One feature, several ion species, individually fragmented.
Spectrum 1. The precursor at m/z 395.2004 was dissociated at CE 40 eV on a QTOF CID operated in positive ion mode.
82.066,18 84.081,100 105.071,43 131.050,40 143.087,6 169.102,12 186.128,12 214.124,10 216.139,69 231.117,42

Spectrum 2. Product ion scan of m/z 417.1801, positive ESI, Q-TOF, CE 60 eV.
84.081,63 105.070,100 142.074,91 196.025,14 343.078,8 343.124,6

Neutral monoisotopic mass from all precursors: 394.1931 from 395.2004 as [M+H]+; 394.1909 from 417.1801 as [M+Na]+.
Formula	C20H30N2O4S
Fragments	from the [M+Na]+ precursor, 105.070 C8H9+; 84.081 C5H10N+
Smiles	COCc1cccc(CC(=O)N2CCCC(S(=O)(=O)NC3CCCC3)C2)c1
Name	N-cyclopentyl-1-{2-[3-(methoxymethyl)phenyl]acetyl}piperidine-3-sulfonamide
